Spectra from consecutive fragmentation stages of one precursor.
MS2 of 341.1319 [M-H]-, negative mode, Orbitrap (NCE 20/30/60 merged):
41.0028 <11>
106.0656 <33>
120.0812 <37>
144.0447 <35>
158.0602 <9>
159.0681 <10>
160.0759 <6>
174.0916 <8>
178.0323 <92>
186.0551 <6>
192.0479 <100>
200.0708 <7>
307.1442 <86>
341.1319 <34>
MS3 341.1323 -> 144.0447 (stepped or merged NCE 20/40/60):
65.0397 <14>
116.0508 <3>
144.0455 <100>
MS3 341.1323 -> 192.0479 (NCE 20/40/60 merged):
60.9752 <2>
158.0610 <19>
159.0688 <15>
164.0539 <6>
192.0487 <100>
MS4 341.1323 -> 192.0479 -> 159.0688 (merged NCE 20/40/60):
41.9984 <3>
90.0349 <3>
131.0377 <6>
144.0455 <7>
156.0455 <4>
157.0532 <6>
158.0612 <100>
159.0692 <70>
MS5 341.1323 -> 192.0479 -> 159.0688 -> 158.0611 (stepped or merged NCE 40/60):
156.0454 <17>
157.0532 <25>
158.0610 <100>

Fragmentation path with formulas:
C19H21N2O2S- -(C10H15NOS)-> C9H6NO-
C19H21N2O2S- -(C9H11NO)-> C10H10NOS- -(HS)-> C10H9NO- -(H)-> C10H8NO-
- Which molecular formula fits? C19H22N2O2S
- Structure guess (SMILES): c1cc(C)ccc1NC(=O)CSCC(=O)Nc1ccccc1CC
